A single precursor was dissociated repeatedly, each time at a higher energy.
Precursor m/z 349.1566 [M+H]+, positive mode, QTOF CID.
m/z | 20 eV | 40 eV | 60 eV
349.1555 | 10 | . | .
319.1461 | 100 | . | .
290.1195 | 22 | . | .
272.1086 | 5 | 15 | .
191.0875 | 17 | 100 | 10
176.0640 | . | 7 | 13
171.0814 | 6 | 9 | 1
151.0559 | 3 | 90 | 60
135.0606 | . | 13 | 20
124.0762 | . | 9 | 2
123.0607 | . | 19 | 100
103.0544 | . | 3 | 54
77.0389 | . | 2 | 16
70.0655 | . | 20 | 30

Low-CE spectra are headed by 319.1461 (C17H20FN2O3+); high-CE spectra are headed by 123.0607 (C8H8F+).
Identify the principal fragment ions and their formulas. 319.1461 C17H20FN2O3+, 290.1195 C16H17FNO3+, 272.1086 C16H15FNO2+, 191.0875 C12H12FO+, 176.0640 C11H9FO+, 151.0559 C9H8FO+, 135.0606 C9H8F+, 123.0607 C8H8F+
Which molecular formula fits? C18H21FN2O4
SMILES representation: O=C(NCCc1cc(F)cc2c1OCOC2)C1CC(=O)N(C2CC2)C1
